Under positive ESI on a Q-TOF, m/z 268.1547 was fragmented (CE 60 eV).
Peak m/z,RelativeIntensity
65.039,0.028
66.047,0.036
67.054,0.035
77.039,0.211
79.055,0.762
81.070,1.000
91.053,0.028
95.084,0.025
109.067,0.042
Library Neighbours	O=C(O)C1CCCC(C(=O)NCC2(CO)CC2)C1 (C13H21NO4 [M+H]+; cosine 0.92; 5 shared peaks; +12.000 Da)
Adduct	[M+H-NH3]+
Neutral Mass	284.1736
Formula	C14H24N2O4
Smiles	CC(C)CN(CC(N)=O)C(=O)C1CCCC(C(=O)O)C1
Name	3-[(carbamoylmethyl)(2-methylpropyl)carbamoyl]cyclohexane-1-carboxylic acid
